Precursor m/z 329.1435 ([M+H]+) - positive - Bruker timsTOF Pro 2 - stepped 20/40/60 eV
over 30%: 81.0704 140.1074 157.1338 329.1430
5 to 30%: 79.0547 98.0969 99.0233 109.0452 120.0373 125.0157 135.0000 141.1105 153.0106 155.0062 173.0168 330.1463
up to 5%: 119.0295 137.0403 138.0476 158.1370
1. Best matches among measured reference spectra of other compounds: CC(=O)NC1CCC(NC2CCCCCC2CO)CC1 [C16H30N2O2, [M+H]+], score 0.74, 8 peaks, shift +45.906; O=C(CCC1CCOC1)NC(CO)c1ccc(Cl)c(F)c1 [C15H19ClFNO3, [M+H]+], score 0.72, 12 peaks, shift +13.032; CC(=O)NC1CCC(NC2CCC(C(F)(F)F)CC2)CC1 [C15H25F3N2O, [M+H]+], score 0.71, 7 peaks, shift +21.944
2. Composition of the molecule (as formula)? C16H22ClFN2O2
3. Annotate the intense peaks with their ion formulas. 157.1338 C8H17N2O+, 140.1074 C8H14NO+, 81.0704 C6H9+
4. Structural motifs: amide, alcohol, secondary amine, benzene ring, aryl fluoride, aryl chloride
5. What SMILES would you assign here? CC(=O)NC1CCC(NC(CO)c2ccc(Cl)c(F)c2)CC1
